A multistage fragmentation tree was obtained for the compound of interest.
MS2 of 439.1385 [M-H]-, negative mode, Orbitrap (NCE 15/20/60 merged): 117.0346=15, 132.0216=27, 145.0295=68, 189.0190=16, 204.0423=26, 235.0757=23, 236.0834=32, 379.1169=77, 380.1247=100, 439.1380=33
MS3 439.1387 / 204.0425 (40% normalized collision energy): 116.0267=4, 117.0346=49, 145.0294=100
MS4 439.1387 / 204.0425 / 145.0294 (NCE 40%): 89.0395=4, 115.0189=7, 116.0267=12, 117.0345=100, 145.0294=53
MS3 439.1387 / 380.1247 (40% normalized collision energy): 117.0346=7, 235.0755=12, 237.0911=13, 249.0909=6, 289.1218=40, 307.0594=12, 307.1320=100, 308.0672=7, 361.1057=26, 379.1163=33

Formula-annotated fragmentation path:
C24H23O8-, minus C13H15O4 gives C11H8O4-, minus C2H3O2 gives C9H5O2-
C24H23O8-, minus C2H3O2 gives C22H20O6-
{"formula": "C24H24O8", "np_class": "Shikimates and Phenylpropanoids / Lignans", "name": "Butyrolactone III", "smiles": "COC(=O)C1(Cc2ccc(O)c(CC3OC3(C)C)c2)OC(=O)C(O)=C1c1ccc(O)cc1", "main_family": "Trichocomaceae"}
